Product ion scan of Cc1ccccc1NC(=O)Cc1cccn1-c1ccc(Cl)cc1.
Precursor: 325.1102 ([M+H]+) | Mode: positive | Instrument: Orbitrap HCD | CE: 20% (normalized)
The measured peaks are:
**strong (30-100%)** 190.042 [C11H9ClN+]
**medium (5-30%)** 108.081 [C7H10N+] / 218.037 [C12H9ClNO+] / 325.111 [C19H18ClN2O+]
